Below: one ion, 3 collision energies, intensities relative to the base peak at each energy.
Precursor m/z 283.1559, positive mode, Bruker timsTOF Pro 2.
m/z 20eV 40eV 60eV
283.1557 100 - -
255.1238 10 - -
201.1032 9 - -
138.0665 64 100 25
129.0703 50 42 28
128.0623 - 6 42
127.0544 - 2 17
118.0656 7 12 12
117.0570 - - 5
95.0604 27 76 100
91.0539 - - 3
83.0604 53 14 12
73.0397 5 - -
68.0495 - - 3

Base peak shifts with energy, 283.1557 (C16H19N4O+) first, then 95.0604 (C5H7N2+) at the top of the ramp.
- In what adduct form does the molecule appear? [M+H]+
- Base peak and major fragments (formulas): 138.0665 C6H8N3O+, 129.0703 C10H9+, 128.0623 C10H8+, 127.0544 C10H7+, 118.0656 C8H8N+, 95.0604 C5H7N2+, 83.0604 C4H7N2+
- Elemental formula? C16H18N4O
- Canonical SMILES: Cn1cc(CNC(=O)N2C3CCC2c2ccccc23)cn1
